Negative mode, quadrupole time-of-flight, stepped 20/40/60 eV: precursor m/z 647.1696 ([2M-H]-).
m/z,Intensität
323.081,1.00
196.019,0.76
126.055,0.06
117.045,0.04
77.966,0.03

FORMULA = C13H16N4O4S
FRAGMENTS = 196.019 C7H6N3O2S-, 126.055 C6H8NO2-, 117.045 C7H5N2-
SMILES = NS(=O)(=O)c1nc(C(=O)NCC(O)C2CC2)n2ccccc12
